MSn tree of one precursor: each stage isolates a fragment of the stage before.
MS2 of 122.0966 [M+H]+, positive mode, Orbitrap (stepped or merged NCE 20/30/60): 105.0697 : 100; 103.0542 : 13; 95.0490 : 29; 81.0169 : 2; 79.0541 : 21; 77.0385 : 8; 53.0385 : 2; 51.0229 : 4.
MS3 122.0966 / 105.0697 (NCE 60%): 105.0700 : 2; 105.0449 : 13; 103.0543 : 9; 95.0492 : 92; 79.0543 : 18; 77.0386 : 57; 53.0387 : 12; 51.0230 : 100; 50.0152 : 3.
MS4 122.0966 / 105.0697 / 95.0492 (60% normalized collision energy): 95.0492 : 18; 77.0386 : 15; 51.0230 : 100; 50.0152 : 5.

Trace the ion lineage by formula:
C8H12N+, minus H3N gives C8H9+
Question: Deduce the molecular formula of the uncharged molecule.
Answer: C8H11N
Question: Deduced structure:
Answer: NCCc1ccccc1
Question: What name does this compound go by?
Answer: Phenethylamine
Question: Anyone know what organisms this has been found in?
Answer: Senegalia berlandieri, Homo sapiens and others
